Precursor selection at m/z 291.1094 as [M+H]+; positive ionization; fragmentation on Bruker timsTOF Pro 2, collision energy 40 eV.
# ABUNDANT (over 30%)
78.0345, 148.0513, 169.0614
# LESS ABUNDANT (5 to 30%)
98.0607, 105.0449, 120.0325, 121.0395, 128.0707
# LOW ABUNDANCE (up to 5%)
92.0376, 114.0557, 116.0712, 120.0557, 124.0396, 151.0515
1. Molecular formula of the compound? C13H14N4O4
2. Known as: 1-(2-{3-oxo-2H,3H-[1,2,4]triazolo[4,3-a]pyridin-2-yl}acetyl)pyrrolidine-3-carboxylic acid
3. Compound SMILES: O=C(O)C1CCN(C(=O)Cn2nc3ccccn3c2=O)C1
